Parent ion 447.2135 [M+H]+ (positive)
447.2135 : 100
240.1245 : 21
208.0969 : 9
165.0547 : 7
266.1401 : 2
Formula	C24H26N6O3
Smiles	COc1cc(OC)cc(C(=O)NCCn2ncc3c(NCCc4ccccc4)ncnc32)c1
Instrument	Orbitrap ID-X
Collision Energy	NCE 20%
